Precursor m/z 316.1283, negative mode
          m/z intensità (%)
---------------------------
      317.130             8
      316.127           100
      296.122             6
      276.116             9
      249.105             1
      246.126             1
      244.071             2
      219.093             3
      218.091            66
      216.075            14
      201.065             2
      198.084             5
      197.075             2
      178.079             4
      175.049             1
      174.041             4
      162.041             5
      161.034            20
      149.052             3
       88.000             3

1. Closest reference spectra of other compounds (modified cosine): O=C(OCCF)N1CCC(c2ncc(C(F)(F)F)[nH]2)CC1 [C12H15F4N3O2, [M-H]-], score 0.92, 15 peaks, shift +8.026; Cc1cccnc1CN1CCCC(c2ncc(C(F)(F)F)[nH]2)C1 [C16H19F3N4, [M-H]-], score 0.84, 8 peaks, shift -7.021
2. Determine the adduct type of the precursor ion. [M-H]-
3. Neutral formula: C14H18F3N3O2
4. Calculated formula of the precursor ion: C14H17F3N3O2-
5. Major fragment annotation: 296.122 C14H16F2N3O2-, 276.116 C14H15FN3O2-, 218.091 C9H11F3N3-, 216.075 C9H9F3N3-, 198.084 C9H10F2N3-, 178.079 C9H9FN3-, 174.041 C7H5F3N2-, 161.034 C6H4F3N2-
6. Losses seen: FH (hydrogen fluoride) to 296.122
7. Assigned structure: O=C(OCC1CC1)N1CCC(c2ncc(C(F)(F)F)[nH]2)CC1
8. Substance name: cyclopropylmethyl 4-[5-(trifluoromethyl)-1H-imidazol-2-yl]piperidine-1-carboxylate
9. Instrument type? Bruker timsTOF Pro 2
10. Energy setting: 40 eV
11. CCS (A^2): 175.3
